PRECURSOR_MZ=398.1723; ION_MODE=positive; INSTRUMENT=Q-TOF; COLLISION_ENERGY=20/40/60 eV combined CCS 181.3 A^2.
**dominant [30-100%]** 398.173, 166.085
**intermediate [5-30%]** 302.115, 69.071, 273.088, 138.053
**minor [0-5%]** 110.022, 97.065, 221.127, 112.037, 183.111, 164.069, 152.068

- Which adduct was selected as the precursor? [M+H]+
- What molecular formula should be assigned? C16H26F3N3O3S
- 2D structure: O=C(C1CCCC1)N1CC(S(=O)(=O)NC2CCCN(CC(F)(F)F)C2)C1
